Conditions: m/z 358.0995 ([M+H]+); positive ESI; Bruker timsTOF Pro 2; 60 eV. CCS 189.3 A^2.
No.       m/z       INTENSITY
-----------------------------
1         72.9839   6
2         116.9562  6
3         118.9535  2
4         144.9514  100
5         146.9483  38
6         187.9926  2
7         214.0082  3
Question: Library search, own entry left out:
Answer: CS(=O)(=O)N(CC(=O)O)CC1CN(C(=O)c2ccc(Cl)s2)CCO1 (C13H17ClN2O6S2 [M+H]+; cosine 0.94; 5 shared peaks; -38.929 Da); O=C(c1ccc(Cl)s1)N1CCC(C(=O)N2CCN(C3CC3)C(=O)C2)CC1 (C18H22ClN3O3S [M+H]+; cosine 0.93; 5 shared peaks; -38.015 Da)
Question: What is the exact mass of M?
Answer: 357.0914
Question: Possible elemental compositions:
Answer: C16H15F4N3S (-0.2 ppm), C22H16NO2P (+1.0 ppm), C15H20ClN3O3S (+2.3 ppm), C21H15N3OS (-3.8 ppm), C11H16FN9S2 (-8.9 ppm); 105 CHNOPSFCl formulas within 10 ppm
Question: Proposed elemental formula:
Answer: C15H20ClN3O3S
Question: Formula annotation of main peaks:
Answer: 144.9514 C5H2ClOS+; 116.9562 C4H2ClS+
Question: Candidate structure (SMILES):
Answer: O=C(CN1CCN(C(=O)c2ccc(Cl)s2)CC1)N1CCOCC1
